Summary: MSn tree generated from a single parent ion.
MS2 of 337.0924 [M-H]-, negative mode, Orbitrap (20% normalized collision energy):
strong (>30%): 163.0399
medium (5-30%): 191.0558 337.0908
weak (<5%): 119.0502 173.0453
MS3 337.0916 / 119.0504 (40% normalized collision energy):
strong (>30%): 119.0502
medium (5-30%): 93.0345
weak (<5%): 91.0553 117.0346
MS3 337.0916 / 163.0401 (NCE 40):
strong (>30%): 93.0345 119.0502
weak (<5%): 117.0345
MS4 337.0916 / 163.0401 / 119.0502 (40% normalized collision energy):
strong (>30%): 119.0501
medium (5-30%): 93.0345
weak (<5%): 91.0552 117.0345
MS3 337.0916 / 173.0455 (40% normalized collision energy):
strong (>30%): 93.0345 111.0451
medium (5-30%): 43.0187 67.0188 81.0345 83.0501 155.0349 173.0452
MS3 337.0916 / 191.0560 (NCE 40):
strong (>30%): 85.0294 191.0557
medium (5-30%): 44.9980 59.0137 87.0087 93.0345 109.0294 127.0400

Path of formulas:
C16H17O8-, minus C8H10O7 gives C8H7O-
C16H17O8-, minus C7H10O5 gives C9H7O3-, minus CO2 gives C8H7O-
C16H17O8-, minus C9H8O3 gives C7H9O5-
C16H17O8-, minus C9H6O2 gives C7H11O6-
formula	C16H18O8
name	3-p-coumaroylquinic acid
smiles	C1C(O)C(O)C(OC(=O)C=Cc2ccc(O)cc2)CC1(O)C(=O)O
